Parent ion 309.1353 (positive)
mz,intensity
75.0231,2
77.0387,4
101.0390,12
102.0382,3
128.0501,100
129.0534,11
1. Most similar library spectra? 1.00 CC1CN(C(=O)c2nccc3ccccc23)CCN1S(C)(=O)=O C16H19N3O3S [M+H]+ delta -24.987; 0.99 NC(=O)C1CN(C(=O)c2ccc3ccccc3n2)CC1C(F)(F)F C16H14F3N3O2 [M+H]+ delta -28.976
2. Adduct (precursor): [M+H]+
3. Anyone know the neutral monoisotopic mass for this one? 308.1273
4. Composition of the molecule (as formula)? C17H16N4O2
5. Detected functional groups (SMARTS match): amide, benzene ring, pyridine
6. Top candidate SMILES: CN(Cc1noc(C2CC2)n1)C(=O)c1ccc2ccccc2n1
7. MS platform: Bruker timsTOF Pro 2
8. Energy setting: 60 eV
9. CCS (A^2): 170.5
